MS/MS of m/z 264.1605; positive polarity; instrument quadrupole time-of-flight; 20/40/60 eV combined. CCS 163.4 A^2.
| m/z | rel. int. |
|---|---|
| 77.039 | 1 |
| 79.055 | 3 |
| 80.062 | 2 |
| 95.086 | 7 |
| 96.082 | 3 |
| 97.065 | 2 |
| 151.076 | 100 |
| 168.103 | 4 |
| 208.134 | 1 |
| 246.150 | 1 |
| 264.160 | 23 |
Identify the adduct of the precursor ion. [M+H]+
Neutral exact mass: 263.1521
Which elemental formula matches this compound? C15H21NO3
Which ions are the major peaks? 168.103 C9H14NO2+; 151.076 C9H11O2+; 96.082 C6H10N+; 95.086 C7H11+
Structure, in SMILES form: C(C)c1cc(C(=O)NC2CCOC2C=C)oc1CC
